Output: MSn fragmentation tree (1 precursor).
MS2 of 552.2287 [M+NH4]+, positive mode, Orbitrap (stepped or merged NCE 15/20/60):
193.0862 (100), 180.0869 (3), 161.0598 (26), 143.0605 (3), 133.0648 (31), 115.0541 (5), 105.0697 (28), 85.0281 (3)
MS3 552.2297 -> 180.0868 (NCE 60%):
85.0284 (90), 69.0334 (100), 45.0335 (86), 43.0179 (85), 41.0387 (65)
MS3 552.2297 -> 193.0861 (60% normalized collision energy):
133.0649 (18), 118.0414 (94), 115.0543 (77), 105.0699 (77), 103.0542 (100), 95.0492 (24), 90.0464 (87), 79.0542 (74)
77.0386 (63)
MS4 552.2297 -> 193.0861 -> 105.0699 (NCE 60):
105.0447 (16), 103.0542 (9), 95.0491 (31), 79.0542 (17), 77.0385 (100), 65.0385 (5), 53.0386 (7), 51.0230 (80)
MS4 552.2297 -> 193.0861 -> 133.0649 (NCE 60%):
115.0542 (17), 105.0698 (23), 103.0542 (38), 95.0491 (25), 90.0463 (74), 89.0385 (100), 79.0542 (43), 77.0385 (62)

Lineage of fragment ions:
C23H38NO14+ -(C12H25NO11)-> C11H13O3+ -(C2H4O2)-> C9H9O+
Q: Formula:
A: C23H34O14
Q: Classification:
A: Organic oxygen compounds > Organooxygen compounds > Carbohydrates and carbohydrate conjugates
Q: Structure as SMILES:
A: C1(O)C(Oc2c(OC)cc(C=CCOC3OC(CO)C(O)C(O)C3O)cc2OC)OC(CO)C(O)C1O
Q: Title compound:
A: Isosyringinoside
